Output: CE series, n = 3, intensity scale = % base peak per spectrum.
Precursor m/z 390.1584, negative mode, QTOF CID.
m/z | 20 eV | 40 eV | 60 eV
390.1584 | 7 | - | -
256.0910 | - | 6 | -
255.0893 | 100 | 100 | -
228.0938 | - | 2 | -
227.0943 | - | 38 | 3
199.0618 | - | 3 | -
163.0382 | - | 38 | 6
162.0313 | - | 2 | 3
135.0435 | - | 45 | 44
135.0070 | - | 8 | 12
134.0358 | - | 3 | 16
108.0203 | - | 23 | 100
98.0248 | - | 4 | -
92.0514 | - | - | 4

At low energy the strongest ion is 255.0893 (C13H11N4O2-), but at high energy 108.0203 (C4H2N3O-) outgrows it.
Adduct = [M-H]-
Formula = C21H21N5O3
Smiles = C1C(=O)N(c2ccccc2OC)CC1C(=O)Nc1cnn(Cc2ccncc2)c1
